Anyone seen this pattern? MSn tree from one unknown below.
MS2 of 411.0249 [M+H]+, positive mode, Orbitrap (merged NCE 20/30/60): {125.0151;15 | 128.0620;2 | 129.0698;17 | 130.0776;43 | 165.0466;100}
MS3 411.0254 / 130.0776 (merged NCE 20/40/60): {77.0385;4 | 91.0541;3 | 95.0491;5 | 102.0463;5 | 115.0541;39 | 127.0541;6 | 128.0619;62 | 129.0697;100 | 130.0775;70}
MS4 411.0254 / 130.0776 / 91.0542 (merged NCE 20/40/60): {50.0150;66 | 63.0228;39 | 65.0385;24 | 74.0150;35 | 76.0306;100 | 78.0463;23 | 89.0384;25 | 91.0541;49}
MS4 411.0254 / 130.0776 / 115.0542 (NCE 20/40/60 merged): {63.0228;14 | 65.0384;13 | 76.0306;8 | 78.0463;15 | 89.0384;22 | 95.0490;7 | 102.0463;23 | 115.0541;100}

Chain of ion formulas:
C19H18Cl3N2S+, minus C9H8Cl3N2S gives C10H10+, minus C3H3 gives C7H7+
C19H18Cl3N2S+, minus C9H8Cl3N2S gives C10H10+, minus CH3 gives C9H7+
Which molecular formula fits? C19H17Cl3N2S
What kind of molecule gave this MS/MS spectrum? Benzenoids > Benzene and substituted derivatives > Phenylbutylamines
Can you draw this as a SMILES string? Clc1ccc(CCC(Cn2ccnc2)Sc2c(Cl)cccc2Cl)cc1
Known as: Butoconazole
